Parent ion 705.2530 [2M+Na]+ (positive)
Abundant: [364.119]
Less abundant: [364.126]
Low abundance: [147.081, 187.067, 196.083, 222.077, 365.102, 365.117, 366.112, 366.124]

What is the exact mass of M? 341.1310. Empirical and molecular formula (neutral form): C17H19N5OS. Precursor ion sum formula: C34H38N10NaO2S2+. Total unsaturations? 11. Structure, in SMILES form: c1(CNC(=O)NC(C)c2csc(C)n2)ccccc1-n1cccn1. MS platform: Bruker timsTOF Pro 2. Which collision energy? 40 eV. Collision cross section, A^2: 256.2.
